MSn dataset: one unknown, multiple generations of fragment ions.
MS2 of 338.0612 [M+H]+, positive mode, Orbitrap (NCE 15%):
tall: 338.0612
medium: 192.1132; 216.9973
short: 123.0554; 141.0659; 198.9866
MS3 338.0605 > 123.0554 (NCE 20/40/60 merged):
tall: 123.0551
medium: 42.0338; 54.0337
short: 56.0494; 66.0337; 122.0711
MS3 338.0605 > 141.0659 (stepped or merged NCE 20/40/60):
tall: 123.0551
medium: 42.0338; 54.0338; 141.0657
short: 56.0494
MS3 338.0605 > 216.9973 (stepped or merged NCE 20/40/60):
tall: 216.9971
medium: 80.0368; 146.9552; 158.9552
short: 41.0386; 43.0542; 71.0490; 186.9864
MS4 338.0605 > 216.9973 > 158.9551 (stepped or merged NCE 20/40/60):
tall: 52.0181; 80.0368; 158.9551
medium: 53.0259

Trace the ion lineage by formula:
C13H17BrN5O+ -(C7H10BrN3)-> C6H7N2O+
Neutral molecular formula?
C13H16BrN5O
Structure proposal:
Cc1cc(C(=O)N2CC(Cn3cc(Br)cn3)C2)nn1C
